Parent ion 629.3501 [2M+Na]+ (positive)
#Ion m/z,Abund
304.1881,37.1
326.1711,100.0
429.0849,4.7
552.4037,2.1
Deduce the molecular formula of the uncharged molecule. C14H21N7O. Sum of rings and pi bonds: 8. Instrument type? Bruker timsTOF Pro 2. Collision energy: 40 eV. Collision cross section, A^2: 237.1.
